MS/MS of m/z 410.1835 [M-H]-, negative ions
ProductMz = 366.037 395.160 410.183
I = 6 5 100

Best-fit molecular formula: C21H25N5O4. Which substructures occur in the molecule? amide, methoxy, benzene ring, indole, piperidine, pyrimidine. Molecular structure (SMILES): COc1ccc2cc(C(=O)NC3CCN(c4cn(C)c(=O)n(C)c4=O)CC3)[nH]c2c1. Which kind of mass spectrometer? Orbitrap ID-X. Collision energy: NCE 20.
